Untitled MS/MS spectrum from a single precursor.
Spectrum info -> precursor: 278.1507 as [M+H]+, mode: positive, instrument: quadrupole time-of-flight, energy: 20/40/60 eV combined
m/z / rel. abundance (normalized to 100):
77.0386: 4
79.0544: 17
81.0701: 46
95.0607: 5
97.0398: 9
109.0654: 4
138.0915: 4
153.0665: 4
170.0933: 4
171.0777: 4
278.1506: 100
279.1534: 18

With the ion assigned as [M+H]+, the free molecule has mass 278.1507 - 1.0073 = 277.1434.
Note: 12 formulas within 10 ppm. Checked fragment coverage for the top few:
C11H20FN3O4 -1.3 ppm, 78%
C14H19N3O3 +2.8 ppm, 81%
C8H20N7O2P +6.5 ppm, 81%
Rather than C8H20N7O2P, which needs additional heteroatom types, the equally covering C14H19N3O3 is selected (+2.8 ppm, RDBE 7).
With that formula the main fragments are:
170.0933 C7H12N3O2+, loss of C7H8O
153.0665 C7H9N2O2+, loss of C7H11NO
138.0915 C8H12NO+, loss of C6H8N2O2
109.0654 C7H9O+, loss of C7H11N3O2
97.0398 C4H5N2O+, loss of C10H15NO2
95.0607 C5H7N2+, loss of C9H13NO3
81.0701 C6H9+, loss of C8H11N3O3
79.0544 C6H7+, loss of C8H13N3O3
77.0386 C6H5+, loss of C8H15N3O3
Substructure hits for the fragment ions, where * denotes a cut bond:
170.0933 *N1CC(OCc2nc(C)no2)C1
153.0665 *CC(C*)OCc1nc(C)no1
109.0654 *C(=O)C1CC=CCC1
97.0398 *Cc1nc(C)no1
Assigned: 5-({[1-(cyclohex-3-ene-1-carbonyl)azetidin-3-yl]oxy}methyl)-3-methyl-1,2,4-oxadiazole / C14H19N3O3 / Cc1noc(COC2CN(C(=O)C3CC=CCC3)C2)n1
